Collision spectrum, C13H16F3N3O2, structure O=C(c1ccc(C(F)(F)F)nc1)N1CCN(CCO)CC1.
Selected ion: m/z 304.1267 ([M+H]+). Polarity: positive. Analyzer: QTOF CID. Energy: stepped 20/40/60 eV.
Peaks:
tall, above 30% of base peak: 304.127 [C13H17F3N3O2+] 174.017 [C7H3F3NO+] 146.022 [C6H3F3N+] | medium, 5-30%: 261.085 [C11H12F3N2O2+] 243.074 [C11H10F3N2O+] 217.059 [C9H8F3N2O+] 126.016 96.025 | short, below 5%: 286.117 [C13H15F3N3O+] 197.053 [C9H7F2N2O+] 129.103 [C6H13N2O+] 113.108 [C6H13N2+]
